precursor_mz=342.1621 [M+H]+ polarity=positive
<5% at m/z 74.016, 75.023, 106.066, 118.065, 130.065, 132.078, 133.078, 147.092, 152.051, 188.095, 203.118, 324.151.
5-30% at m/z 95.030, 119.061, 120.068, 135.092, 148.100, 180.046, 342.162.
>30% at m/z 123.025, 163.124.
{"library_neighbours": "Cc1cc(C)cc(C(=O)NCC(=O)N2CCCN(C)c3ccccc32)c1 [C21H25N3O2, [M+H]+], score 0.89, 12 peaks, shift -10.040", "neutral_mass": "341.1540", "formula": "C19H20FN3O2", "precursor_ion": "C19H21FN3O2+", "groups": "amide; aniline nitrogen; benzene ring; aryl fluoride", "smiles": "CN1CCCN(C(=O)CNC(=O)c2ccc(F)cc2)c2ccccc21", "instrument": "Bruker timsTOF Pro 2", "collision_energy": "20/40/60 eV combined", "ccs": "179.1"}
